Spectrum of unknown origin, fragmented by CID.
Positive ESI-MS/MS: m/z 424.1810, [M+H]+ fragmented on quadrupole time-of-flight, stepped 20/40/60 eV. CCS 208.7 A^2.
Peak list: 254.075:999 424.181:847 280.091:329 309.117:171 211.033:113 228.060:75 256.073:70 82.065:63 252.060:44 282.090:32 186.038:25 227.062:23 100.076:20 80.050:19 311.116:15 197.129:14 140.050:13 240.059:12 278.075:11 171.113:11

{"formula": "C22H25N5O2S", "name": "1-(morpholin-4-yl)-2-(4-{6-phenylthieno[2,3-d]pyrimidin-4-yl}piperazin-1-yl)ethan-1-one", "smiles": "O=C(CN1CCN(c2ncnc3sc(-c4ccccc4)cc23)CC1)N1CCOCC1"}
